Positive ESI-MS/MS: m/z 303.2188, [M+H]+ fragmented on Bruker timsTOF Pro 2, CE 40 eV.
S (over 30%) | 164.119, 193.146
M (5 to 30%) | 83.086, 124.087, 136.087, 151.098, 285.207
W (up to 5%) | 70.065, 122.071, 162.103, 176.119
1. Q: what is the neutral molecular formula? C17H26N4O
2. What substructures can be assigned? amide; piperidine
3. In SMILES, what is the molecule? O=C(C1CCCCC1)N1CCCC(c2nncn2C2CC2)C1
